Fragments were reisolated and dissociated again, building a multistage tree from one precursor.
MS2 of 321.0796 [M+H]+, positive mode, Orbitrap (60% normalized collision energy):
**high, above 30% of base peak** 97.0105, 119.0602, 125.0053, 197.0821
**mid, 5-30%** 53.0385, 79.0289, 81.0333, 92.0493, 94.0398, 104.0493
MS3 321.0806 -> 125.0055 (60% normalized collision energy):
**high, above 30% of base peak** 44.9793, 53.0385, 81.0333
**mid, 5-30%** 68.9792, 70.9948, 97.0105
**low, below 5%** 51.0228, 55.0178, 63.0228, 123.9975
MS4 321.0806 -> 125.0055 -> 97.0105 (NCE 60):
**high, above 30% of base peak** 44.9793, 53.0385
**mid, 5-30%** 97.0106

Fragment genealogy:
C17H13N4OS+ -(C11H8N4)-> C6H5OS+ -(CO)-> C5H5S+
{"formula": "C17H12N4OS", "smiles": "Oc1ccc(Sc2ccc3nnc(-c4ccccc4)n3n2)cc1"}
